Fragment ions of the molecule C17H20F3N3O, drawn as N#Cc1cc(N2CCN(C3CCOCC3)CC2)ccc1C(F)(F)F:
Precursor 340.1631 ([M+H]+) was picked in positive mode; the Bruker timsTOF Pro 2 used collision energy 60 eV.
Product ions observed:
67.055:24[C5H7+] 152.030:64[C8H4F2N+] 153.044:23 157.053:28 170.022:52[C8H3F3N+] 173.052:22 179.042:17[C9H5F2N2+] 185.048:19 193.057:61[C10H7F2N2+] 197.032:100[C9H4F3N2+] 205.057:27[C11H7F2N2+] 225.063:18[C11H8F3N2+]
Collision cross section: 180.1
